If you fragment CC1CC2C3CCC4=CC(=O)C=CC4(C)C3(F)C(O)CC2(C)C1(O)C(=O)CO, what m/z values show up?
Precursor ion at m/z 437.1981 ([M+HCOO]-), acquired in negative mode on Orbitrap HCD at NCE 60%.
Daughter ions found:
above 30% of base peak: 44.998 / 292.109 [C19H16O3-] / 307.133 [C20H19O3-] / 325.143 [C20H21O4-]. 5-30%: 121.065 [C8H9O-] / 149.060 [C9H9O2-] / 176.047 / 186.068 [C12H10O2-] / 190.063 / 204.078 [C12H12O3-] / 265.122 / 277.086 / 279.102 / 291.102 / 293.117 [C19H17O3-] / 310.120 [C19H18O4-].
